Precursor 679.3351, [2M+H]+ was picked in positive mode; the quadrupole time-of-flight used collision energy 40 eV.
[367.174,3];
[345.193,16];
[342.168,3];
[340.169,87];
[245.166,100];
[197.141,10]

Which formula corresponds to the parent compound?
C16H25N3O3S
Which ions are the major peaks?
245.166 C15H21N2O+
In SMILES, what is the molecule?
CNS(=O)(=O)Cc1ccc(CNC(=O)N2CCCCCC2)cc1
